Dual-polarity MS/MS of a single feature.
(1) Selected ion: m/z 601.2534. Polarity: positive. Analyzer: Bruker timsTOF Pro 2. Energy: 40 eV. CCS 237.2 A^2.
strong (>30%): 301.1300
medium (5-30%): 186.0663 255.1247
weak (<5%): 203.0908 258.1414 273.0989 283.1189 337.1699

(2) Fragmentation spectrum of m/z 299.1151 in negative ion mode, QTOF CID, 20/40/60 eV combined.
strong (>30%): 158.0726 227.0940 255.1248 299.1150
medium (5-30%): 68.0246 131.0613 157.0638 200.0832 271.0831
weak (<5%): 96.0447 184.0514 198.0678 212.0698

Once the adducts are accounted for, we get 300.1231 from 601.2534 as [2M+H]+; 300.1224 from 299.1151 as [M-H]-.
{"formula": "C15H16N4O3", "fragments": "from the [M-H]- precursor, 271.0831 C13H11N4O3-; 255.1248 C14H15N4O-; 227.0940 C12H11N4O-; 158.0726 C9H8N3-; 68.0246 C2H2N3-", "smiles": "Cc1cc(C(=O)NC2(C(=O)O)CCC2)ccc1-n1cncn1", "name": "1-[3-methyl-4-(1H-1,2,4-triazol-1-yl)benzamido]cyclobutane-1-carboxylic acid"}
